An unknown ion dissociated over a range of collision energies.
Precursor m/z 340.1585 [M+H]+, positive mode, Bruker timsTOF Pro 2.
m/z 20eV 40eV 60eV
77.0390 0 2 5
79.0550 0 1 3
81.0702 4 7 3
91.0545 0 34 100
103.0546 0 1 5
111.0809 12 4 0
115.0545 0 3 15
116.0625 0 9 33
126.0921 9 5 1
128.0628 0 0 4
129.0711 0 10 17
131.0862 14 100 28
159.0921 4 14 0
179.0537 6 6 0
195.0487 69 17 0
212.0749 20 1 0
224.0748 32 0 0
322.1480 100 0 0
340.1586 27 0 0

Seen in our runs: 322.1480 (C17H24NO3S+) tops the low-energy scan, 91.0545 (C7H7+) tops the high-energy scan.
{"fragments": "322.1480 C17H24NO3S+; 224.0748 C11H14NO2S+; 212.0749 C10H14NO2S+; 195.0487 C10H11O2S+; 131.0862 C10H11+; 129.0711 C10H9+; 116.0625 C9H8+; 115.0545 C9H7+", "formula": "C17H25NO4S", "smiles": "O=S(=O)(NCC1(CCO)CCOC1)c1ccc2c(c1)CCCC2"}
